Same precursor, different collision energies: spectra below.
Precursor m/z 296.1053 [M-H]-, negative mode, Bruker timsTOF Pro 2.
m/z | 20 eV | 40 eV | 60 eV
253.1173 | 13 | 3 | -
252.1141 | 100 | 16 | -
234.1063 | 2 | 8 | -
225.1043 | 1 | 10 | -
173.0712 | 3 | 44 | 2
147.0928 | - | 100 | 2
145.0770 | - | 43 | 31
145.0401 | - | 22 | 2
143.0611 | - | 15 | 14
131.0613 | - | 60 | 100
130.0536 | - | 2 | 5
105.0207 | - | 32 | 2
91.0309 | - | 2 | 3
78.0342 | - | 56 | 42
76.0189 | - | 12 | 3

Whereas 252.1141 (C15H14N3O-) is the most intense fragment under gentle conditions, 131.0613 (C8H7N2-) prevails under harsh ones.
Main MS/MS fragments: 252.1141 C15H14N3O-, 173.0712 C10H9N2O-, 147.0928 C9H11N2-, 145.0770 C9H9N2-, 145.0401 C8H5N2O-, 143.0611 C9H7N2-, 131.0613 C8H7N2-, 105.0207 C6H3NO-
Identify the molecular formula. C16H15N3O3
Translate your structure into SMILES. Cc1ccnc(NC(=O)c2cccc(C(=O)O)n2)c1C1CC1
